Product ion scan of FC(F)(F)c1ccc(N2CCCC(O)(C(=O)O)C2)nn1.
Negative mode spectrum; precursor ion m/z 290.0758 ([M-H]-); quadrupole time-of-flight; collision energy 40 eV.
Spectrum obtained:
+++ >30%	162.0282 [C5H3F3N3-]
++ 5-30%	114.0167; 94.0095
+ <5%	246.0864 [C10H11F3N3O-]; 244.0694 [C10H9F3N3O-]; 224.0631 [C10H8F2N3O-]; 176.0469 [C8H6N3O2-]
CCS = 161.0
